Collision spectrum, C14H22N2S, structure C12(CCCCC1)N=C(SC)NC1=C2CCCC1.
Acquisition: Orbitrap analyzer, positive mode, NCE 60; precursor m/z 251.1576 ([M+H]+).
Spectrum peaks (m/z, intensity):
74.0056 999
79.0539 393
81.0696 726
91.0539 401
110.0962 620
175.1231 468
186.1278 297
203.1543 758
